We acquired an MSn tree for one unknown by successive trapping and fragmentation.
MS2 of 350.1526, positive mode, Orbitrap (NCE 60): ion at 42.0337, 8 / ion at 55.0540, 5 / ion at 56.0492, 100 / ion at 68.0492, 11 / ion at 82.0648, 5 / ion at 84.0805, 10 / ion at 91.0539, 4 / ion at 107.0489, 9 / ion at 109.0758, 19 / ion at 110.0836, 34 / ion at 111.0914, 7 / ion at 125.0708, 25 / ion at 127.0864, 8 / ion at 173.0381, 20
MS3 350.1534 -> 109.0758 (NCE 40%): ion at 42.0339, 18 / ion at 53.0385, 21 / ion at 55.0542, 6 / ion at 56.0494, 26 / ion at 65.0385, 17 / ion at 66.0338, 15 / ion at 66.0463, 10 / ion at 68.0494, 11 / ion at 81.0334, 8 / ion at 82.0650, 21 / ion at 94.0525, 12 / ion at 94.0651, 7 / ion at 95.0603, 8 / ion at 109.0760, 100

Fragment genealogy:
C17H24N3O3S+ -(C11H15NO3S)-> C6H9N2+
{"adduct": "[M+H]+", "formula": "C17H23N3O3S", "smiles": "Cc1nn(C)c(C)c1S(=O)(=O)N1CCC(c2ccc(O)cc2)CC1"}
